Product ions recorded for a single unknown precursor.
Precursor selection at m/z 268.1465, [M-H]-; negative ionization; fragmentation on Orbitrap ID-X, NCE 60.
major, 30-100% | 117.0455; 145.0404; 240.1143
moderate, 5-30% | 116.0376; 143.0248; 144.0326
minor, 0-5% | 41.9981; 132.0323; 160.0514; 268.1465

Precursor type [M-H]-; M(neutral) = 268.1465 + 1.0073 = 269.1538 Da.
6 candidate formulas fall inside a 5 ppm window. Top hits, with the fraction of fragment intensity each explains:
C13H20FN3O2 -0.7 ppm, 69%
C8H21ClFN7 +2.5 ppm, 47%
C14H24NO2P -2.6 ppm, 1%
C15H24ClNO -3.2 ppm, 1%
C16H19N3O +3.6 ppm, 100%
Fragments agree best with C16H19N3O, which has 9 rings plus double bonds and a +3.6 ppm error.
Peak-by-peak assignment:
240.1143 C14H14N3O-, loss of ethylene (C2H4)
145.0404 C8H5N2O-, loss of C8H13N
144.0326 C8H4N2O-, loss of C8H14N
143.0248 C8H3N2O-, loss of C8H15N
117.0455 C7H5N2-, loss of C9H13NO
116.0376 C7H4N2-, loss of C9H14NO
Cleavage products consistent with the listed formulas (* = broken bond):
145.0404 *C(=O)c1c[nH]c2cccnc12
144.0326 *C(=O)c1c[nH]c2cccnc12
143.0248 *C(=O)c1c[nH]c2cccnc12
117.0455 *c1c[nH]c2cccnc12
Verdict: O=C(c1c[nH]c2cccnc12)N1CCCC1C1CCC1 (formula C16H19N3O).
WARNING: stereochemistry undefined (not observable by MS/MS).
